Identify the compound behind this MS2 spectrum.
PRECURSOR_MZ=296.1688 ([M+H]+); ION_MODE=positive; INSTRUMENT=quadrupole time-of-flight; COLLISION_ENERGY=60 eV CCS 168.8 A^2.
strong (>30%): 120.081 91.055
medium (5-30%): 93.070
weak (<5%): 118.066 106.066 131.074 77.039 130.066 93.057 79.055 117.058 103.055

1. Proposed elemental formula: C16H25NO2S
2. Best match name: 2-(methanesulfonylmethyl)-N-[(2-methylcyclohexyl)methyl]aniline
3. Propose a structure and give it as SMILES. CC1CCCCC1CNc1ccccc1CS(C)(=O)=O
